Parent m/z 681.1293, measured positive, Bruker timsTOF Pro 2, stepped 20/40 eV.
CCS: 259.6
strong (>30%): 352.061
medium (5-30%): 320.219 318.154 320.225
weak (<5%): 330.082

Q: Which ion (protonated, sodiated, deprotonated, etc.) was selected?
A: [2M+Na]+
Q: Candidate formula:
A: C12H16ClN5O2S
